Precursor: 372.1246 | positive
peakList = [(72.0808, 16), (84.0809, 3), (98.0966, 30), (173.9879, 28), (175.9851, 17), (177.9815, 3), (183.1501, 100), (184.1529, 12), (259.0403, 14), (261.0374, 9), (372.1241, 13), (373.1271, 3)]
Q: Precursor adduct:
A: [M+H]+
Q: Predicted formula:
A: C17H23Cl2N3O2
Q: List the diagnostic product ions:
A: 84.0809 = tetrahydropyridinium (piperidine type)
Q: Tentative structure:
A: CCN(CC(=O)Nc1cc(Cl)ccc1Cl)CC(=O)N1CCCCC1
Q: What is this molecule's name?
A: N-(2,5-dichlorophenyl)-2-{ethyl[2-oxo-2-(piperidin-1-yl)ethyl]amino}acetamide
Q: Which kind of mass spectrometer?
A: Bruker timsTOF Pro 2
Q: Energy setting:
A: 20/40/60 eV combined
Q: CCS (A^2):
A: 192.9
